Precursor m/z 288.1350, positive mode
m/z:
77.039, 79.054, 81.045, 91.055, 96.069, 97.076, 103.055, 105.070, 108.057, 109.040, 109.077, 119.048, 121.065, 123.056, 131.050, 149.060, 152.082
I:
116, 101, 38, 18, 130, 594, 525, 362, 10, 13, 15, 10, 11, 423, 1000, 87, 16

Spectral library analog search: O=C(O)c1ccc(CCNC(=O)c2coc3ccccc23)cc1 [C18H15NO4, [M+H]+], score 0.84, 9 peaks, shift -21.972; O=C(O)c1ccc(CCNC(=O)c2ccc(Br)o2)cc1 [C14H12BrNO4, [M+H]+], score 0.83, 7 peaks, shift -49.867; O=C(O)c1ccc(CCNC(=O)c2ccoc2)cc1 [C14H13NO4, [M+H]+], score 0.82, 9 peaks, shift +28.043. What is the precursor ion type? [M+H]+. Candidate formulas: C15H17N3O3 (+2.5 ppm), C10H18ClN7O (+5.5 ppm), C15H20ClF2N (+8.7 ppm), C8H22FN5OS2 (+9.6 ppm); 27 CHNOPSFCl formulas within 10 ppm. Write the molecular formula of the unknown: C15H17N3O3. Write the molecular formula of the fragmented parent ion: C15H18N3O3+. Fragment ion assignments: 131.050 C9H7O+; 123.056 C6H7N2O+; 105.070 C8H9+; 103.055 C8H7+; 97.076 C5H9N2+. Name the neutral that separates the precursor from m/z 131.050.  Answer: C6H11N3O2. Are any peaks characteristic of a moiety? 77.039 = phenyl. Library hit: 4-{2-[(1,3-dimethyl-1H-pyrazol-5-yl)formamido]ethyl}benzoic acid. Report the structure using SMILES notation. Cc1cc(C(=O)NCCc2ccc(C(=O)O)cc2)n(C)n1. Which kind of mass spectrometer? Bruker timsTOF Pro 2. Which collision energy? 40 eV. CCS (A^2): 166.7.
